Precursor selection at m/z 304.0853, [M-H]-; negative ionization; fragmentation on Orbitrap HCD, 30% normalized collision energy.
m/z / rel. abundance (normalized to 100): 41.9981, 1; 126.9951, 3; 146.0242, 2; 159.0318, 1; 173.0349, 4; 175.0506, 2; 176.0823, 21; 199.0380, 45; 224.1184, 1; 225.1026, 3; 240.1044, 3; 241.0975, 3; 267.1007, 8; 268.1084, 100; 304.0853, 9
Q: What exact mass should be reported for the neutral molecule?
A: 305.0931
Q: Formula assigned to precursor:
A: C15H15ClN3O2-
Q: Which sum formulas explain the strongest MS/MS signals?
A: 268.1084 C15H14N3O2-, 199.0380 C10H5N3O2-, 176.0823 C9H10N3O-
Q: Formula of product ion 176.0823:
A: C9H10N3O-
Q: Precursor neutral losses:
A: ClH (hydrogen chloride) to 268.1084
Q: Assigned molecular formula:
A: C15H16ClN3O2
Q: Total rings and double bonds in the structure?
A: 9
Q: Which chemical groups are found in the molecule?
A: amide; phenol; benzene ring; pyrazole; aryl chloride
Q: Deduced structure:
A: O=C(Nc1cc(C2CCCC2)[nH]n1)c1cc(O)ccc1Cl
